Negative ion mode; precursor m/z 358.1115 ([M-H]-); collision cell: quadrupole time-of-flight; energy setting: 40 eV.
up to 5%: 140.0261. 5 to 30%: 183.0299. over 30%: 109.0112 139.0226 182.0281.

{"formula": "C19H21NO4S", "smiles": "c12cc(C(=O)NCC(CC)(C(=O)O)c3ccccc3)sc1CCOC2"}
